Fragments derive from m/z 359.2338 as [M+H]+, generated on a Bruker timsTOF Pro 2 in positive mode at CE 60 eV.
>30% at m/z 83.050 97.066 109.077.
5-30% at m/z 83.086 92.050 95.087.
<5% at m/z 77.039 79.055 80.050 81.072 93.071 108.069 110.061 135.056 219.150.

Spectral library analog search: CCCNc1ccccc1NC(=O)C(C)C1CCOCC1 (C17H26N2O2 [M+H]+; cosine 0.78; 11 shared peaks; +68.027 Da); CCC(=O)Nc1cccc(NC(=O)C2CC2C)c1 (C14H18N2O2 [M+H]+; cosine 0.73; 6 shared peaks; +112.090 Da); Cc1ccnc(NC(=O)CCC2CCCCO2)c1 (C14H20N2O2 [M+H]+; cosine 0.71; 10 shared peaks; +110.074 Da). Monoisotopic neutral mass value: 358.2256. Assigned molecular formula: C21H30N2O3. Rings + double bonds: 8. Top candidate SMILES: CC(C(=O)Nc1cccc(NC(=O)C2CCCCC2)c1)C1CCOCC1.
